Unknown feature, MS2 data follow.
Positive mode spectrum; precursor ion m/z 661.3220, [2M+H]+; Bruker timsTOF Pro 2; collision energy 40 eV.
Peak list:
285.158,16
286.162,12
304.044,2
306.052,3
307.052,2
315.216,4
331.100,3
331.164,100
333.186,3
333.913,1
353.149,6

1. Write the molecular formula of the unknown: C18H22N2O4
2. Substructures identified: carboxylic acid; amide; lactam; benzene ring; pyrrolidine
3. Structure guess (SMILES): Cc1ccc(N2CCC(C(=O)N3CCC(C)(C(=O)O)C3)C2=O)cc1
4. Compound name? 3-methyl-1-[1-(4-methylphenyl)-2-oxopyrrolidine-3-carbonyl]pyrrolidine-3-carboxylic acid
